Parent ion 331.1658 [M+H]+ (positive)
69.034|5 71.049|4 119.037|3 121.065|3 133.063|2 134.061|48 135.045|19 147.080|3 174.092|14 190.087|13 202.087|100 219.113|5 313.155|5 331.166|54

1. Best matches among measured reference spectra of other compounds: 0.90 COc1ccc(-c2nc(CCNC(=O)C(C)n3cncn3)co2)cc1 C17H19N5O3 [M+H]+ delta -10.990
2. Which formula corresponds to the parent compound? C18H22N2O4
3. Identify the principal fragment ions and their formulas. 202.087 C12H12NO2+; 190.087 C11H12NO2+; 174.092 C11H12NO+; 134.061 C8H8NO+; 69.034 C4H5O+
4. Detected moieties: amide; methoxy; benzene ring
5. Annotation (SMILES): COc1ccc(-c2nc(CCNC(=O)CC3CCCO3)co2)cc1
6. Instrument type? Bruker timsTOF Pro 2
7. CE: 20/40/60 eV combined
8. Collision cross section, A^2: 181.9
